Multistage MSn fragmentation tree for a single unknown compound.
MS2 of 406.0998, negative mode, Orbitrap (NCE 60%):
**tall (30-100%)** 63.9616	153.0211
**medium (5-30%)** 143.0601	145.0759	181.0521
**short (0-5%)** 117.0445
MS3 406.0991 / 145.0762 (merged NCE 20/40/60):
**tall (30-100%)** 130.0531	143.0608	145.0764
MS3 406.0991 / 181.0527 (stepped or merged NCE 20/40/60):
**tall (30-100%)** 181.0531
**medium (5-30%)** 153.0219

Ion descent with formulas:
C19H21ClN3O3S-, minus C10H12ClNO3S gives C9H9N2-
Question: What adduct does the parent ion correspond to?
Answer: [M-H]-
Question: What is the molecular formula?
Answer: C19H22ClN3O3S
Question: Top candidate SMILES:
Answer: O=C(NCCCc1ccccc1)Nc1ccc(Cl)c(N2CCCS2(=O)=O)c1
